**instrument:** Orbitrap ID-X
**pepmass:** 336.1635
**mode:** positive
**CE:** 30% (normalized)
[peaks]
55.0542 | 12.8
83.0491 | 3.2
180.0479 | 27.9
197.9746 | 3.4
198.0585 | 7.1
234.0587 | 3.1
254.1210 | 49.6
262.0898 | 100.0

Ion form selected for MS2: [M+H]+. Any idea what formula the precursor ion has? C18H26NO3S+. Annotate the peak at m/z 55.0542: C4H7+. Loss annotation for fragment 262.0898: C4H10O. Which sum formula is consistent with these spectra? C18H25NO3S. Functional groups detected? ester; amide; thiophene. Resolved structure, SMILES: CCCCOC(=O)c1c(NC(=O)C2CCC2)sc2c1CCCC2.
